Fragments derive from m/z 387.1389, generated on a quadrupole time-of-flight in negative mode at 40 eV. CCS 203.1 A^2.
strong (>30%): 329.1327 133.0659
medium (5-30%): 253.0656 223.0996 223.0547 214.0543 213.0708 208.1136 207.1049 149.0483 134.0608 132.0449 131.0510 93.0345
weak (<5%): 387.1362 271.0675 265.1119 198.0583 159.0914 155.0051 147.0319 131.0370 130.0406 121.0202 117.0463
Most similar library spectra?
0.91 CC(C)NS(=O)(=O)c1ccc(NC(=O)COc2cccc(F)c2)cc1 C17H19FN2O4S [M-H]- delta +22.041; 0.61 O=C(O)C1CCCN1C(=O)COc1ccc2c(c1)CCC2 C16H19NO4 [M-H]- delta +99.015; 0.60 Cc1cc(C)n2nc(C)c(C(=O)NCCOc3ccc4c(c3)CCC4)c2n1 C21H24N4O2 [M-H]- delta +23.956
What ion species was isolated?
[M-H]-
Possible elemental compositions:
C20H24N2O4S (+1.3 ppm), C23H23F3S (-2.8 ppm), C18H23F3N2O2S (+7.6 ppm); 126 CHNOPSFCl formulas within 10 ppm
What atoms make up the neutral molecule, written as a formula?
C20H24N2O4S
Peak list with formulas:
329.1327 C18H21N2O2S-, 208.1136 C15H14N-, 149.0483 C8H7NO2-, 134.0608 C8H8NO-, 133.0659 C9H9O-, 132.0449 C8H6NO-, 131.0510 C9H7O-, 93.0345 C6H5O-
Predicted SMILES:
CC(C)NS(=O)(=O)c1ccc(NC(=O)COc2ccc3c(c2)CCC3)cc1
